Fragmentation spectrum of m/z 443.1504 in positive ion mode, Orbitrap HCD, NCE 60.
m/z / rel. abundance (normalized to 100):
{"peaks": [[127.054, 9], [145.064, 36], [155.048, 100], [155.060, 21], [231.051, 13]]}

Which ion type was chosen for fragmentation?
[M+H]+
Formula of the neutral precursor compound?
C28H18N4O2
Candidate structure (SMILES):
O=C(c1ccc2ccccc2c1)c1nn(-c2ccccc2)c2nc(=O)cc(-c3ccccc3)n12
Identity:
3-(2-naphthoyl)-1,5-diphenyl[1,2,4]triazolo[4,3-a]pyrimidin-7(1H)-one
